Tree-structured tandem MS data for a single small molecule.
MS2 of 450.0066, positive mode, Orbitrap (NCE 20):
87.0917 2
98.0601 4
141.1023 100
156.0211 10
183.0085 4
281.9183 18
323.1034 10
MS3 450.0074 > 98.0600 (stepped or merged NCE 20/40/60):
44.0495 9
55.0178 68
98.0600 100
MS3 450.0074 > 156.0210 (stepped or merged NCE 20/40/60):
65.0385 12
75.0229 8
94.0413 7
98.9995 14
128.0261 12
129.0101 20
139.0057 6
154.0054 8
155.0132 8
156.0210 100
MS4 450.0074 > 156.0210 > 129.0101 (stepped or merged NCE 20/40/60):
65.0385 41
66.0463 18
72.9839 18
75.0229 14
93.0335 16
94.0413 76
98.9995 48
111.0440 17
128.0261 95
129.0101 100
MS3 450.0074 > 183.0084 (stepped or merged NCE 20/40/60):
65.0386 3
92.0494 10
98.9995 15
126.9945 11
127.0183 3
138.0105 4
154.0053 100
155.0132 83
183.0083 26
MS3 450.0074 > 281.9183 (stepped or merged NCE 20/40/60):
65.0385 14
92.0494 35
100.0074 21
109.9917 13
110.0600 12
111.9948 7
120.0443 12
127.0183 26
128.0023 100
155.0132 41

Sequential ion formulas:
C15H18ClIN3O3+ -(C10H10ClIN2O2)-> C5H8NO+
C15H18ClIN3O3+ -(C8H11IN2O2)-> C7H7ClNO+ -(CHN)-> C6H6ClO+
C15H18ClIN3O3+ -(C8H12N2O2)-> C7H6ClINO+
adduct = [M+H]+
formula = C15H17ClIN3O3
smiles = C=CC(=O)N1CCN(C(=O)CNc2cc(I)c(Cl)cc2O)CC1
name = K-Ras(G12C) inhibitor 12
